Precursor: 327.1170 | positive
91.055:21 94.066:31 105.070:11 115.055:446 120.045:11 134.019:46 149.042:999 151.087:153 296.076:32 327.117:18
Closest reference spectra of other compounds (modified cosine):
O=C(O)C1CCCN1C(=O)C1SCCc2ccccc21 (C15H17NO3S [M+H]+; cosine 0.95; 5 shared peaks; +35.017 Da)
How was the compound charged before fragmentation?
[M+H]+
Formulas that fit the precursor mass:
C18H18N2O2S (+2.5 ppm), C17H23ClO2S (-3.1 ppm), C14H18N2O7 (-5.1 ppm), C13H16F2N6S (-8.6 ppm); 66 CHNOPSFCl formulas within 10 ppm
Identify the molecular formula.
C18H18N2O2S
Can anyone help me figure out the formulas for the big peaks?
296.076 C17H14NO2S+, 151.087 C8H11N2O+, 149.042 C9H9S+, 134.019 C8H6S+, 115.055 C9H7+
Which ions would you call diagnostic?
91.055 = benzyl/tropylium
Groups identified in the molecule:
amide, thioether, benzene ring
What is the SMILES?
CNC(=O)c1cccc(NC(=O)C2SCCc3ccccc32)c1
Instrument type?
Bruker timsTOF Pro 2
Energy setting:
stepped 20/40/60 eV
